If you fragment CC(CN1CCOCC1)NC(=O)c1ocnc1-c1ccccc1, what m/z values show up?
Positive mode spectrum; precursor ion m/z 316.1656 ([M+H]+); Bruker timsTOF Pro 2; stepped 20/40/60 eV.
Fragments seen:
89.0387[46]
116.0499[42] = C8H6N+
117.0340[16]
128.1074[15] = C7H14NO+
144.0449[22] = C9H6NO+
171.0558[9] = C10H7N2O+
172.0400[53] = C10H6NO2+
229.0978[100] = C13H13N2O2+
316.1663[67] = C17H22N3O3+
CCS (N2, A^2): 174.5
